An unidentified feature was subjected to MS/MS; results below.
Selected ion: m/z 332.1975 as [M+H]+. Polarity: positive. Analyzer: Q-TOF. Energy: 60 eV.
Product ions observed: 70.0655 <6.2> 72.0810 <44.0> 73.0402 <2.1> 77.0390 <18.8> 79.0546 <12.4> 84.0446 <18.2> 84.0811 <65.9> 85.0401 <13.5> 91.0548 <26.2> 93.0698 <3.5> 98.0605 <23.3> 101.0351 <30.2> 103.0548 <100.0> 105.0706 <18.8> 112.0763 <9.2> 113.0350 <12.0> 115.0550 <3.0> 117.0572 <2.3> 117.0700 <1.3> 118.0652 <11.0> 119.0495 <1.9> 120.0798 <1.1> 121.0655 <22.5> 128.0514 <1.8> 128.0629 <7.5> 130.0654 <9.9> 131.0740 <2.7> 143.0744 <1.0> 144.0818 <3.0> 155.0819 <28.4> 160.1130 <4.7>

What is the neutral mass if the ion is [M+H]+? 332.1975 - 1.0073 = 331.1902 Da.
Got 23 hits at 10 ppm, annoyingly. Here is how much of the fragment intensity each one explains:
C18H25N3O3 +1.9 ppm, 96%
C12H26N7O2P +5.0 ppm, 93%
C11H22FN9O2 +6.6 ppm, 96%
Result: C18H25N3O3 (+1.9 ppm, RDBE 8). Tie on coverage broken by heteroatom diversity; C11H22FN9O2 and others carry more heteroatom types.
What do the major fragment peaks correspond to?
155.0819 C7H11N2O2+, loss of C11H15NO
103.0548 C8H7+, loss of C10H19N3O3
101.0351 C3H5N2O2+, loss of C15H21NO
84.0811 C5H10N+, loss of C13H16N2O3
72.0810 C4H10N+, loss of C14H16N2O3
Likely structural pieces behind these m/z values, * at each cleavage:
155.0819 *C(=O)NCC(=O)N1CCCC1
103.0548 *CC(*)c1ccccc1
72.0810 *N1CCCC1
ID: CC1CN(C(=O)NCC(=O)N2CCCC2)CC(c2ccccc2)O1  FORMULA: C18H25N3O3
